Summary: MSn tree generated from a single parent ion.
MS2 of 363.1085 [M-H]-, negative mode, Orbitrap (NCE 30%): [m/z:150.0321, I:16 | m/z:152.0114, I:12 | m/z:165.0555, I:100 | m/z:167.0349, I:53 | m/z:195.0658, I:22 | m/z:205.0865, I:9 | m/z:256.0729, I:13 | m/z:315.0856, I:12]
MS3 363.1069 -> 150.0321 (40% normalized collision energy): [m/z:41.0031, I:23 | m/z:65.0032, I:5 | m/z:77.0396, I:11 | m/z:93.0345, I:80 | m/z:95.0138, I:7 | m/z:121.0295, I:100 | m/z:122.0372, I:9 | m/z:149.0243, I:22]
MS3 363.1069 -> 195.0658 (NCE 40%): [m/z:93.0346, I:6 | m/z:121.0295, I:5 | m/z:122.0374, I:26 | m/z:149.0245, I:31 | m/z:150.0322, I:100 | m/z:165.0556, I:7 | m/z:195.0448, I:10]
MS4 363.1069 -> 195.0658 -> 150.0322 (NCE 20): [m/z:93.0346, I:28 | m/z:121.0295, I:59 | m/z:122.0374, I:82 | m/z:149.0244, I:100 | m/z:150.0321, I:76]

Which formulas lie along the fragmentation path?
C18H19O8- -(C10H13O5)-> C8H6O3-
C18H19O8- -(C8H8O4)-> C10H11O4- -(C2H5O)-> C8H6O3-
1. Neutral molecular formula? C18H20O8
2. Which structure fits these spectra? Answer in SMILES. COc1cc(C(=O)O)ccc1Oc1ccc(C(O)C(O)CO)cc1OC
